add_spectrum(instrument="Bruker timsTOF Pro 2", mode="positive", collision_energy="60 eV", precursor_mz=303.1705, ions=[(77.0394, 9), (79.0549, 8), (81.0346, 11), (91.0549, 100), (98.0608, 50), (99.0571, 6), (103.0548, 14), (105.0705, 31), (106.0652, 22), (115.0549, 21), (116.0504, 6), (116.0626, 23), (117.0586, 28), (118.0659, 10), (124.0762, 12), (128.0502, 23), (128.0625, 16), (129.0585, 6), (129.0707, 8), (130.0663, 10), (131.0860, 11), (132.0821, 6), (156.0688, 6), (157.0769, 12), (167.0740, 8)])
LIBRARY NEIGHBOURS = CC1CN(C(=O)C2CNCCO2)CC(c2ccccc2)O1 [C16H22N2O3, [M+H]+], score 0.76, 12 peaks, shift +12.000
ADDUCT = [M+H]+
NEUTRAL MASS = 302.1630
CANDIDATE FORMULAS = C17H22N2O3 (+0.6 ppm), C11H23N6O2P (+4.0 ppm), C10H19FN8O2 (+5.7 ppm), C11H24F2N2O5 (-7.0 ppm), C17H22F4 (-8.4 ppm); 21 CHNOPSFCl formulas within 10 ppm
FORMULA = C17H22N2O3
FRAGMENTS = 128.0502 C9H6N+; 117.0586 C8H7N+; 116.0626 C9H8+; 115.0549 C9H7+; 106.0652 C7H8N+; 103.0548 C8H7+; 98.0608 C5H8NO+; 91.0549 C7H7+
SMILES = CCOC1CC(C(=O)N2CCNC(=O)C2c2ccccc2)C1
